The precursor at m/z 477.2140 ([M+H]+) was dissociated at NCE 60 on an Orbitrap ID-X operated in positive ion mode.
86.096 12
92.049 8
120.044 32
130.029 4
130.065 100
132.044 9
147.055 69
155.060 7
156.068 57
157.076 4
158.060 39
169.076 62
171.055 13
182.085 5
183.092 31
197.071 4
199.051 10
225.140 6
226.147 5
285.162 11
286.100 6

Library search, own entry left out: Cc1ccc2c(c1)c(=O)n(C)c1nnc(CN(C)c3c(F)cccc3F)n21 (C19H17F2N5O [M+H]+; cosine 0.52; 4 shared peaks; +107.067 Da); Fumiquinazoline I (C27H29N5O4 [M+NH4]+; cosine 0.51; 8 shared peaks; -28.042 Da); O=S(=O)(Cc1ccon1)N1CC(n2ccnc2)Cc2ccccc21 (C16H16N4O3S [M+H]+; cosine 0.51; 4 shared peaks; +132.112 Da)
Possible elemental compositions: C19H33F5N4S2 (+0.1 ppm), C22H35F2N2O3PS (-1.4 ppm), C26H28N4O5 (+1.6 ppm), C18H32N6O7S (+3.0 ppm), C21H43Cl2O3PS (+4.1 ppm); 113 CHNOPSFCl formulas within 5 ppm
Predicted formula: C26H28N4O5
Precursor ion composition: C26H29N4O5+
Q: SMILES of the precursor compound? COC(=O)C(CC1(O)c2ccccc2N2C(=O)C(CC(C)C)NC21)n1cnc2ccccc2c1=O
